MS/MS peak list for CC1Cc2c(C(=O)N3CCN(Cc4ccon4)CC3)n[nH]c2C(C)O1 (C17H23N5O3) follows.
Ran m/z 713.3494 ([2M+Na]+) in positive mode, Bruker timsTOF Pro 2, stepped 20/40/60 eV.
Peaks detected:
tall (over 30%): 277.1663, 368.1693
medium (5 to 30%): 179.0837, 222.1239
Ion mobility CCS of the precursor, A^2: 263.8
